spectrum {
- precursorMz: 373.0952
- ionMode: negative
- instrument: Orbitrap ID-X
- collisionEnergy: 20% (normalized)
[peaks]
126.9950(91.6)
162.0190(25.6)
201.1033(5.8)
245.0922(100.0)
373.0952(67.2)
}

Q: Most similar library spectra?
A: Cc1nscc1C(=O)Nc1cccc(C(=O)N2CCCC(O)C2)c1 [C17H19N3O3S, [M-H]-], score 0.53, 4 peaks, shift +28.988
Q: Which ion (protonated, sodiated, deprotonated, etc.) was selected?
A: [M-H]-
Q: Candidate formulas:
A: C10H15FN10O3S (-2.3 ppm), C19H19ClN2O4 (-2.3 ppm), C12H19ClN8O2S (-4.1 ppm); 71 CHNOPSFCl formulas within 5 ppm
Q: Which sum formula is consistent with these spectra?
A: C19H19ClN2O4
Q: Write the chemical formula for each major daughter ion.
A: 245.0922 C13H13N2O3-, 201.1033 C12H13N2O-, 162.0190 C8H4NO3-, 126.9950 C6H4ClO-
Q: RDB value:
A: 11
Q: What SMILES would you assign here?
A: O=C(O)c1cccc(NC(=O)N2CCC(Oc3ccccc3Cl)CC2)c1
